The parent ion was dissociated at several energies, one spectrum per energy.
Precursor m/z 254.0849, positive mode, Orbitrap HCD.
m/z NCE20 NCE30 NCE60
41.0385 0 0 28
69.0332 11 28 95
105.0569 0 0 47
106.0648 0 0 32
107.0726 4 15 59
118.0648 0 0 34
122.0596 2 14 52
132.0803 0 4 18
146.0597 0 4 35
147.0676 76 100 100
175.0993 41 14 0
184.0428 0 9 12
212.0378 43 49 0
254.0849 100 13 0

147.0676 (C9H9NO+) becomes the base peak at high energy, while 254.0849 (C12H16NO3S+) holds that role at low energy.
adduct	[M+H]+
fragments	212.0378 C9H10NO3S+, 184.0428 C8H10NO2S+, 175.0993 C11H13NO+, 147.0676 C9H9NO+, 146.0597 C9H8NO+, 132.0803 C9H10N+, 118.0648 C8H8N+, 107.0726 C7H9N+
formula	C12H15NO3S
smiles	CN(C(=O)C1CC1)c1ccc(S(C)(=O)=O)cc1
